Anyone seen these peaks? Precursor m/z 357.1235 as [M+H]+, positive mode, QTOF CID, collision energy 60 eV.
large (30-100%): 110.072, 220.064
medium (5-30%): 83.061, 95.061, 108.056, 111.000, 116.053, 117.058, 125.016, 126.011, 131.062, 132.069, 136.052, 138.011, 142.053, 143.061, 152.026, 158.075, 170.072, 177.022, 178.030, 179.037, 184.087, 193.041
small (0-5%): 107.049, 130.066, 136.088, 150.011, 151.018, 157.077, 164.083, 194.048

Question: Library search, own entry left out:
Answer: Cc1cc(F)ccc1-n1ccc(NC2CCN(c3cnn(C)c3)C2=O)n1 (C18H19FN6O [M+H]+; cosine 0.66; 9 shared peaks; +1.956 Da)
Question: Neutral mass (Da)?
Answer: 356.1152
Question: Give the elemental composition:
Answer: C17H17ClN6O
Question: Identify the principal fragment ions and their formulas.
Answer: 220.064 C11H11ClN3+, 184.087 C11H10N3+, 177.022 C9H6ClN2+, 170.072 C10H8N3+, 111.000 C6H4Cl+, 110.072 C5H8N3+, 108.056 C5H6N3+, 95.061 C5H7N2+
Question: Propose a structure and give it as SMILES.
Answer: Cn1cc(N2CCC(Nc3ccn(-c4ccccc4Cl)n3)C2=O)cn1
